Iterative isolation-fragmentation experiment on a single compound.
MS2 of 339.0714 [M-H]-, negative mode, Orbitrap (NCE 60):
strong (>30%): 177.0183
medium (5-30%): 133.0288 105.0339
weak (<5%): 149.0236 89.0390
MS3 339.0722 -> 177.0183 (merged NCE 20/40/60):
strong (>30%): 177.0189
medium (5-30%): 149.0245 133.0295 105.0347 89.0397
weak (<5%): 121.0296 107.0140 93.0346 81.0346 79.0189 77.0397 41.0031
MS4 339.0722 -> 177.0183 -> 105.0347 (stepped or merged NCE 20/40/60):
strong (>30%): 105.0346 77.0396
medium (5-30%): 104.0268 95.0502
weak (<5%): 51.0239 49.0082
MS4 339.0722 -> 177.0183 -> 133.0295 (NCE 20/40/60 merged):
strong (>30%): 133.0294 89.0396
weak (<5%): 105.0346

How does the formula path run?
C15H15O9- -(C6H10O5)-> C9H5O4- -(CO2)-> C8H5O2-
1. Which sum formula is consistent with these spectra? C15H16O9
2. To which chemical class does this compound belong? Phenylpropanoids and polyketides > Coumarins and derivatives
3. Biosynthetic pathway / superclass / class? Shikimates and Phenylpropanoids / Coumarins
4. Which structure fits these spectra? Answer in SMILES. O=c1ccc2cc(O)c(OC3OC(CO)C(O)C(O)C3O)cc2o1
5. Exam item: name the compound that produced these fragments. Cichoriin
